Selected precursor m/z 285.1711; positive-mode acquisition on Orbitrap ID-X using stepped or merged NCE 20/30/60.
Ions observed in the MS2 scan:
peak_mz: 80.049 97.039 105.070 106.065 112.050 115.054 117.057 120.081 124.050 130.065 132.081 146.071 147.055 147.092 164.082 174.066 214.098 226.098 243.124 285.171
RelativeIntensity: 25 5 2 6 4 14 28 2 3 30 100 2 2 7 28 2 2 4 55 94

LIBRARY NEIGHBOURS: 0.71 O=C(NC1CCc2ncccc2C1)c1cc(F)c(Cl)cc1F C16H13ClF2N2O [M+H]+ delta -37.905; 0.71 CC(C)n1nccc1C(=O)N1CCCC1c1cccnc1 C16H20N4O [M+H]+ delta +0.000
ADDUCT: [M+H]+
NEUTRAL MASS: 284.1637
FORMULA: C16H20N4O
SMILES: CC(C)Oc1nccnc1N1CCCC1c1cccnc1
